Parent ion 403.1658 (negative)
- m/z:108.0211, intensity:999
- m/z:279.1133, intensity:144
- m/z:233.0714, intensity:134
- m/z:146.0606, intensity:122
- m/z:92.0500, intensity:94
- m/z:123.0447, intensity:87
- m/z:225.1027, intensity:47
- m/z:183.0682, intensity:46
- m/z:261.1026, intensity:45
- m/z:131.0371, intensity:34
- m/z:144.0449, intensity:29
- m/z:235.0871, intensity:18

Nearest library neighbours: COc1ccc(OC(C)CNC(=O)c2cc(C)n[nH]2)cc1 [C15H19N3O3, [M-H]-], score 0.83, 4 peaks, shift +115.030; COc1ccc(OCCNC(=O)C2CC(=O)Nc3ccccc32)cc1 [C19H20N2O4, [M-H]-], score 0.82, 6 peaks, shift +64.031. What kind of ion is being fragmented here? [M-H]-. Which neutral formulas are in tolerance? C11H27Cl2FN10O (+0.1 ppm), C15H34FN2O3PS2 (-0.4 ppm), C24H24N2O4 (-1.3 ppm), C20H31F2O2PS (-4.9 ppm); 63 CHNOPSFCl formulas within 5 ppm. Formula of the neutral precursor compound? C24H24N2O4. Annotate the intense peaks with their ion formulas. 279.1133 C17H15N2O2-; 233.0714 C15H9N2O-; 108.0211 C6H4O2-. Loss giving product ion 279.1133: C7H8O2. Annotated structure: COc1ccc(OC(C)C(=O)Nc2ccccc2C(=O)NCc2ccccc2)cc1. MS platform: Orbitrap ID-X. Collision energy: NCE 60.
